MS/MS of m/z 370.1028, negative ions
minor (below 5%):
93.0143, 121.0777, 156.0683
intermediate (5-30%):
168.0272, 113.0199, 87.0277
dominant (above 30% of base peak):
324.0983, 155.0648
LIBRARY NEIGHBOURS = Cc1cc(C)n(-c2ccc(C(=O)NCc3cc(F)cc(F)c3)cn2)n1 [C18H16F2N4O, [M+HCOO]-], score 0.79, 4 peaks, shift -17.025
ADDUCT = [M+HCOO]-
CANDIDATE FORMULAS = C14H19ClF3NO2 (-3.2 ppm), C15H17F2N3OS (-4.4 ppm), C11H21FN3O3PS (+6.4 ppm); 60 CHNOPSFCl formulas within 10 ppm
FORMULA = C15H17F2N3OS
GROUPS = urea, benzene ring, thiazole, aryl fluoride
SMILES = CCc1nc(C(C)NC(=O)NCc2cc(F)cc(F)c2)cs1
INSTRUMENT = Bruker timsTOF Pro 2
COLLISION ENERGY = 20/40/60 eV combined
CCS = 190.4
